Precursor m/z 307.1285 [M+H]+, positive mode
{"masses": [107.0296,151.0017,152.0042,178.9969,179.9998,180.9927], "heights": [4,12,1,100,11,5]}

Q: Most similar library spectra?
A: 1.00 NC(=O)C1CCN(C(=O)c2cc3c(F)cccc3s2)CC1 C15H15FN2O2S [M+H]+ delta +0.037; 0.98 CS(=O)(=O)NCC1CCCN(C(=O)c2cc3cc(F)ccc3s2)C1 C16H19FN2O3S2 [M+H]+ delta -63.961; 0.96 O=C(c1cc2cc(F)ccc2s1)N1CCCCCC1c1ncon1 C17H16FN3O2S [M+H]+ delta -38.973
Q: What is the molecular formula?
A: C16H19FN2OS
Q: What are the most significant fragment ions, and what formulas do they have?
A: 178.9969 C9H4FOS+; 151.0017 C8H4FS+
Q: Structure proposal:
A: NCCC1CCN(C(=O)c2cc3ccc(F)cc3s2)CC1
Q: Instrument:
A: Bruker timsTOF Pro 2
Q: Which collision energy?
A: 40 eV
Q: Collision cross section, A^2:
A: 174.1
